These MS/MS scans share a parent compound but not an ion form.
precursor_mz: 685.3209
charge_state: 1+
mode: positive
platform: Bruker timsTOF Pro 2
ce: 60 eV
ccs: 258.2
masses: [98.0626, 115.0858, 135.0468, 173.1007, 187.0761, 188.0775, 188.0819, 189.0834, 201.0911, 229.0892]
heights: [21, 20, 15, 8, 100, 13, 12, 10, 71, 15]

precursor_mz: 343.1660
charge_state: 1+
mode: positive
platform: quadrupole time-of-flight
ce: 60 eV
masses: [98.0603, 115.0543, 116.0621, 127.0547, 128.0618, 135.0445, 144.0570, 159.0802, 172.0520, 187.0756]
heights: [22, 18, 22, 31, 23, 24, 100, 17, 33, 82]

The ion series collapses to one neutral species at 342.1568 from 685.3209 as [2M+H]+, 342.1587 from 343.1660 as [M+H]+.
Question: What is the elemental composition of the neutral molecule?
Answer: C19H22N2O4
Question: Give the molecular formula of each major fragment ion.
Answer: from the [M+H]+ precursor, 187.0756 C12H11O2+, 172.0520 C11H8O2+, 144.0570 C10H8O+, 135.0445 C8H7O2+, 127.0547 C10H7+
Question: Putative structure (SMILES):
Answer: COc1ccc(-c2ccc(CCC(=O)N3CCC(C(N)=O)C3)o2)cc1
